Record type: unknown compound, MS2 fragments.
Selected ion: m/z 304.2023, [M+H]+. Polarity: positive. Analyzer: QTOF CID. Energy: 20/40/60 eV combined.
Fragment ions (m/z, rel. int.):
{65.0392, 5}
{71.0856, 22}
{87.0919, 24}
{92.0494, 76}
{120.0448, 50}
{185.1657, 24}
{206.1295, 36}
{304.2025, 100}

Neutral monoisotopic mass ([M+H]+): 304.2023 - 1.0073 = 303.1950 Da
Candidates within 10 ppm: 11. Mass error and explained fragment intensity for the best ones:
C17H25N3O2 +1.1 ppm, 100%
C12H26ClN7 +4.0 ppm, 68%
C10H22FN9O +6.2 ppm, 79%
C15H24F3N3 +9.2 ppm, 69%
C13H21N9 +10.0 ppm, 100%
Coverage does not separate C17H25N3O2 from C13H21N9; the formula is C17H25N3O2 (+1.1 ppm, RDBE 7).
The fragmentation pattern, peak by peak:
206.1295 C11H16N3O+, loss of C6H10O
185.1657 C10H21N2O+, loss of C7H5NO
120.0448 C7H6NO+, loss of C10H20N2O
92.0494 C6H6N+, loss of C11H20N2O2
87.0919 C4H11N2+, loss of C13H15NO2
71.0856 C5H11+, loss of C12H15N3O2
65.0392 C5H5+, loss of C12H21N3O2
Observed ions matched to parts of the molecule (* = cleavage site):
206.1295 *N1CCN(C(=O)Cc2ccccn2)CC1
185.1657 *N1CCN(C(=O)C(C)(C)CC)CC1
120.0448 *C(=O)Cc1ccccn1
92.0494 *Cc1ccccn1
Assigned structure c1cccnc1CC(=O)N1CCN(C(=O)C(C)(C)CC)CC1; molecular formula C17H25N3O2.
